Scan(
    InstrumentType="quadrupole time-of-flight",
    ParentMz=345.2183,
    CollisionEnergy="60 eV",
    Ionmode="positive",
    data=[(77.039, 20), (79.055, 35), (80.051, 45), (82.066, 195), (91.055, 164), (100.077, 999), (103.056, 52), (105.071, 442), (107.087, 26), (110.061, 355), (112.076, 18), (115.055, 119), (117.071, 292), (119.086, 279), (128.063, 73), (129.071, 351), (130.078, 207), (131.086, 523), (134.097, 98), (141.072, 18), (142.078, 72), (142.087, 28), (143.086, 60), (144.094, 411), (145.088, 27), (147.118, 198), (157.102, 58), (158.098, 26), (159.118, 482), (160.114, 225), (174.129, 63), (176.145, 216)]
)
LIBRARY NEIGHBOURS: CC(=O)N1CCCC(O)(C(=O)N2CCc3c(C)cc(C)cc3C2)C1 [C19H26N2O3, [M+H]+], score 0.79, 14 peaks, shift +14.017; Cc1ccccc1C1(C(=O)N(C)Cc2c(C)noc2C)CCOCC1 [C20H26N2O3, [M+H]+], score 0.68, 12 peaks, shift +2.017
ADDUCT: [M+H]+
FORMULA: C20H28N2O3
RDBE: 8
SMILES: CC(=O)N1CCCC(O)(C(=O)N2CCc3c(cccc3C(C)C)C2)C1
NAME: 1-{3-hydroxy-3-[5-(propan-2-yl)-1,2,3,4-tetrahydroisoquinoline-2-carbonyl]piperidin-1-yl}ethan-1-one
